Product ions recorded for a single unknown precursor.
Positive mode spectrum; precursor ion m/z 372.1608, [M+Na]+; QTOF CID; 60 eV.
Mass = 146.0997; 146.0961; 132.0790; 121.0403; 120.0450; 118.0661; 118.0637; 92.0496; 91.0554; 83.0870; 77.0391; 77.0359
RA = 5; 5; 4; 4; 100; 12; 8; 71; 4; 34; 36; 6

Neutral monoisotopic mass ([M+Na]+): 372.1608 - 22.9892 = 349.1716 Da
Of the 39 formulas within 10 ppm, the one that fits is C19H27NO3S (+1.2 ppm, RDBE 7).
The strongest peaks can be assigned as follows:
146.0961 C10H12N+, loss of C9H15NaO3S
120.0450 C7H6NO+, loss of C12H21NaO2S
118.0661 C8H8N+, loss of C11H19NaO3S
118.0637 C6H9NNa+, loss of C13H18O3S
92.0496 C6H6N+, loss of C13H21NaO3S
83.0870 C6H11+, loss of C13H16NNaO3S
77.0391 C6H5+, loss of C13H22NNaO3S; phenyl
Substructures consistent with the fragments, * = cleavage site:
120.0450 *C(=O)N(*)c1ccccc1
118.0637 *N(*)C1CCCCC1
92.0496 *N(*)c1ccccc1
83.0870 *C1CCCCC1
These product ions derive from CS(=O)(=O)CC1(CC(=O)N(c2ccccc2)C2CCCCC2)CC1, molecular formula C19H27NO3S.
